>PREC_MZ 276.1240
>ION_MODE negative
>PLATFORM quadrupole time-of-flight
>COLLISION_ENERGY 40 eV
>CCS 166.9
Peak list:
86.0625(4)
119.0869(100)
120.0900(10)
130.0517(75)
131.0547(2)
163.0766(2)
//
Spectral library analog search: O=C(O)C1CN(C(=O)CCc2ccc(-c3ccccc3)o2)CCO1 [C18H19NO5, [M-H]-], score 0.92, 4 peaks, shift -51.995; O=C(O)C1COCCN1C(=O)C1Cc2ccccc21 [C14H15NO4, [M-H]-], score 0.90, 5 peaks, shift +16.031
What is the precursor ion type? [M-H]-
How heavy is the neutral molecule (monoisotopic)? 277.1314
Formulas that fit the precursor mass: C15H19NO4 (-0.5 ppm), C10H20ClN5O2 (+2.6 ppm), C8H19N7O2S (-2.9 ppm), C13H16FN5O (-9.4 ppm); 16 CHNOPSFCl formulas within 10 ppm
Molecular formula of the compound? C15H19NO4
Which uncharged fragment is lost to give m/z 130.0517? C10H10O
Output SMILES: CCC(C(=O)N1CCOCC1C(=O)O)c1ccccc1
